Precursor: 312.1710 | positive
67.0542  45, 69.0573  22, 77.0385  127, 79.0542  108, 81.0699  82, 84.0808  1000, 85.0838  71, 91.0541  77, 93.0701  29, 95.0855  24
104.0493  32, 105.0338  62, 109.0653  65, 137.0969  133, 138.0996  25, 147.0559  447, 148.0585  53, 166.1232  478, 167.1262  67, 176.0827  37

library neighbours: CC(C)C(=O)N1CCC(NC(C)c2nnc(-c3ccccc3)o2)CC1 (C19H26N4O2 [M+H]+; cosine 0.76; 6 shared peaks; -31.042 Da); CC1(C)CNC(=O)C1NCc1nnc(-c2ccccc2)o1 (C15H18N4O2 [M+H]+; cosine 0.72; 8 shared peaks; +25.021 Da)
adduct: [M+H]+
formula: C18H21N3O2
groups: secondary amine; benzene ring
smiles: c1ccc(-c2nnc(CNC3C4CCOC4C34CCC4)o2)cc1
instrument: Bruker timsTOF Pro 2
collision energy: stepped 20/40/60 eV
ccs: 182.5
